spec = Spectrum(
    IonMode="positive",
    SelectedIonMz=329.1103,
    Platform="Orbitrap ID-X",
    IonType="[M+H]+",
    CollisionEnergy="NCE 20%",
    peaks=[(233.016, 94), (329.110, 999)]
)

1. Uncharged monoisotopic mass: 328.1028
2. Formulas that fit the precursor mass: C13H20N4O2S2 (+0.8 ppm), C11H22FN2O4PS (+2.5 ppm), C17H19ClF2O2 (-3.5 ppm); 40 CHNOPSFCl formulas within 5 ppm
3. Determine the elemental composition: C13H20N4O2S2
4. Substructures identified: sulfonamide, imidazole
5. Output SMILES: Cc1nn2c(S(=O)(=O)NC3CCCCCC3)c(C)nc2s1
